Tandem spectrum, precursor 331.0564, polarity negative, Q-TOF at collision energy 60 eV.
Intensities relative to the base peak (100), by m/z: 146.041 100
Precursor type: [M-H]-
Possible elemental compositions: C18H17ClO2S (-0.3 ppm), C16H13FN2O3S (+1.8 ppm), C10H15F3N2O5S (-5.1 ppm), C11H11F3N6OS (-9.1 ppm), C10H14Cl2N8O (-9.3 ppm); 100 CHNOPSFCl formulas within 10 ppm
Proposed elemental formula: C16H13FN2O3S
Product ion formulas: 146.041 C9H5FN-
Top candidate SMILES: COc1ccc(NS(=O)(=O)c2ccc(F)c3ncccc23)cc1
